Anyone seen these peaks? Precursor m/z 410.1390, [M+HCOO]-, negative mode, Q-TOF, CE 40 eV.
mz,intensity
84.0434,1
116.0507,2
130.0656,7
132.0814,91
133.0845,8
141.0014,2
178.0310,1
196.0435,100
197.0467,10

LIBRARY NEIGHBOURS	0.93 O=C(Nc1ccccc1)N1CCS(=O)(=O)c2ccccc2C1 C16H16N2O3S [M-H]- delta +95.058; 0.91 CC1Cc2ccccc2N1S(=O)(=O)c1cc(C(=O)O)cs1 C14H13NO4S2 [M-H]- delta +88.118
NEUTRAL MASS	365.1409
CANDIDATE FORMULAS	C17H23N3O4S (-0.4 ppm), C19H25Cl2N3 (-4.8 ppm), C11H25F2N3O6S (-6.6 ppm), C20H19N3O4 (+8.9 ppm); 80 CHNOPSFCl formulas within 10 ppm
FORMULA	C17H23N3O4S
RDBE	8
SMILES	CC(CN1CCCC1=O)NC(=O)N1CCS(=O)(=O)c2ccccc2C1
